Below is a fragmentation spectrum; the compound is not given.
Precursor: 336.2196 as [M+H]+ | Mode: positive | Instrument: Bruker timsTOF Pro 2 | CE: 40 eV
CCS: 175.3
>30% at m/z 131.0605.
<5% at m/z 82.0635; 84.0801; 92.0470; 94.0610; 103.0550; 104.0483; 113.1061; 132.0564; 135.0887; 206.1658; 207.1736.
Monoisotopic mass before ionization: 335.2110. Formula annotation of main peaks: 131.0605 C8H7N2+; 104.0483 C7H6N+. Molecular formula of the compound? C20H25N5. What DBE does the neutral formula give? 11. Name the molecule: ({1-[(1H-indazol-7-yl)methyl]pyrrolidin-3-yl}methyl)(methyl)[(pyridin-3-yl)methyl]amine. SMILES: CN(Cc1cccnc1)CC1CCN(Cc2cccc3cn[nH]c23)C1.
